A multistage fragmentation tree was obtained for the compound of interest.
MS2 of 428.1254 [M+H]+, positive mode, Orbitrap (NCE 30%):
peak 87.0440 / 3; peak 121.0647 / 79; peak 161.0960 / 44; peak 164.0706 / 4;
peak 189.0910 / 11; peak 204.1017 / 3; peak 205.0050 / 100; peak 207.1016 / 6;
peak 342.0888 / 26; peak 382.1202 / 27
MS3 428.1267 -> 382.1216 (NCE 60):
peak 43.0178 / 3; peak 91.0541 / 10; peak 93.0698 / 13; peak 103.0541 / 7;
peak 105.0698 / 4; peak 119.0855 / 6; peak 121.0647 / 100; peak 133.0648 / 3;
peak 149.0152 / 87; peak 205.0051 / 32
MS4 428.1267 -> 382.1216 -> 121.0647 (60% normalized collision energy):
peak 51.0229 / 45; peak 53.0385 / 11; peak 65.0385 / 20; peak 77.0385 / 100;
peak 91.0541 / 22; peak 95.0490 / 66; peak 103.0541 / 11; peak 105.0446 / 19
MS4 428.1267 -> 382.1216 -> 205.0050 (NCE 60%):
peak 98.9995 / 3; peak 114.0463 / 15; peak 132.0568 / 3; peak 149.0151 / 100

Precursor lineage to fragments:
C23H23ClNO5+ -(CH2O2)-> C22H21ClNO3+ -(C14H12ClNO2)-> C8H9O+
C23H23ClNO5+ -(CH2O2)-> C22H21ClNO3+ -(C11H15NO)-> C11H6ClO2+
Give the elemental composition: C23H22ClNO5
Structure, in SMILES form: CC(C)(Oc1ccc(CCNC(=O)c2ccc(-c3ccc(Cl)cc3)o2)cc1)C(=O)O
